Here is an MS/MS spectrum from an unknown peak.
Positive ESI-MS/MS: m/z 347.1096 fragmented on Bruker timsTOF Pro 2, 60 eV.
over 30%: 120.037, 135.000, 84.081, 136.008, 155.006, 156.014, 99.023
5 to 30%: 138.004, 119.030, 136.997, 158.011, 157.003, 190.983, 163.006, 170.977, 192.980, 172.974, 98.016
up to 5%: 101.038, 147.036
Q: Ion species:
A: [M+H]+
Q: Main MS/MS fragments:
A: 155.006 C8H5ClF+, 136.008 C8H5Cl+, 135.000 C8H4Cl+, 120.037 C8H5F+, 84.081 C5H10N+
Q: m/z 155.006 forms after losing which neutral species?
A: C8H17ClN2O
Q: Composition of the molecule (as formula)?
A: C16H21Cl2FN2O
Q: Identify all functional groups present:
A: amide; secondary amine; benzene ring; piperidine; aryl fluoride; aryl chloride
Q: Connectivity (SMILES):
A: CCC(=O)N1CCC(NC(C)c2c(Cl)ccc(F)c2Cl)CC1
